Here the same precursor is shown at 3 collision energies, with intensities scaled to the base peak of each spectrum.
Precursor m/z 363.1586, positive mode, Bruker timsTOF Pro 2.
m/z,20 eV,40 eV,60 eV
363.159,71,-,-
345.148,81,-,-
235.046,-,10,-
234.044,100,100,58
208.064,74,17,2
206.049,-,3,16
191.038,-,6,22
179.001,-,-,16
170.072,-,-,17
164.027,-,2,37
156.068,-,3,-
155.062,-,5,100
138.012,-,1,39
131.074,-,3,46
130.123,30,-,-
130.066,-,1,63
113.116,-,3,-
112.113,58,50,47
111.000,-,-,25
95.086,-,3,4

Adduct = [M+H]+
Fragments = 345.148 C18H22ClN4O+, 234.044 C11H9ClN3O+, 208.064 C10H11ClN3+, 206.049 C10H9ClN3+, 191.038 C10H8ClN2+, 170.072 C10H8N3+, 130.123 C7H16NO+, 112.113 C7H14N+
Formula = C18H23ClN4O2
Smiles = Cc1cn(-c2ccccc2Cl)nc1NC(=O)N(CC(C)(C)O)C1CC1
